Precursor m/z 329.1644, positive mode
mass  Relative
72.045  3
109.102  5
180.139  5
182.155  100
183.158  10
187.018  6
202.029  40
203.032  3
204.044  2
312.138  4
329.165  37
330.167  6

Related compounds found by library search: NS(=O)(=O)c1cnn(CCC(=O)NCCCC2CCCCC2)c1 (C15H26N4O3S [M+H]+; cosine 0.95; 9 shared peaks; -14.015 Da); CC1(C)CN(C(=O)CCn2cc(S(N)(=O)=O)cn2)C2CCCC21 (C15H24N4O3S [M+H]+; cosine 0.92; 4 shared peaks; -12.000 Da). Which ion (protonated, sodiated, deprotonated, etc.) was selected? [M+H]+. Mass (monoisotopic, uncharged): 328.1569. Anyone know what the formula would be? C14H24N4O3S. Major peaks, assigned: 312.138 C14H22N3O3S+; 182.155 C11H20NO+; 180.139 C11H18NO+; 109.102 C8H13+. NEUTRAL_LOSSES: H3N (ammonia) to 312.138. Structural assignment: NS(=O)(=O)c1cnn(CCC(=O)NCCC2CCCCC2)c1. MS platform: Bruker timsTOF Pro 2. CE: stepped 20/40/60 eV. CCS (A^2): 191.0.
